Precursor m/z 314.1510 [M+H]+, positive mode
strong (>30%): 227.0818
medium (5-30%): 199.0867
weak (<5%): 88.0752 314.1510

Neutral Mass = 313.1426
Formula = C17H19N3O3
Precursor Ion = C17H20N3O3+
Fragments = 227.0818 C13H11N2O2+; 199.0867 C12H11N2O+; 88.0752 C4H10NO+
Neutral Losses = C4H9NO (morpholine) to 227.0818
Smiles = C(=O)(Cn1nc(-c2ccccc2C)ccc1=O)N1CCOCC1
Instrument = Orbitrap ID-X
Collision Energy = 15% (normalized)
